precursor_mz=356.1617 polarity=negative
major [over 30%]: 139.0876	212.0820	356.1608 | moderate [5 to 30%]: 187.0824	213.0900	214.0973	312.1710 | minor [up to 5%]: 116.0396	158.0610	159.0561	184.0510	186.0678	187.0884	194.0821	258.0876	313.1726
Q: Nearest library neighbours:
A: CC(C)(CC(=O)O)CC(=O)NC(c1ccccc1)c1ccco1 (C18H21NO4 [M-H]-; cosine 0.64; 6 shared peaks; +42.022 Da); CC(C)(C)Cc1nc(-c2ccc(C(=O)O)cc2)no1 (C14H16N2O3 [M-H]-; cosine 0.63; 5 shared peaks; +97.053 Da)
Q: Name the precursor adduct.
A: [M-H]-
Q: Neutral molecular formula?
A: C19H23N3O4
Q: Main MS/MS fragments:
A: 312.1710 C18H22N3O2-; 212.0820 C12H10N3O-; 139.0876 C7H11N2O-
Q: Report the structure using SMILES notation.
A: CC(C)(C)Cc1nc(-c2cccc(C(=O)N3CCCC3C(=O)O)c2)no1
Q: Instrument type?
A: Bruker timsTOF Pro 2
Q: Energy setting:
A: 20/40/60 eV combined
Q: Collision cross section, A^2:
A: 199.1
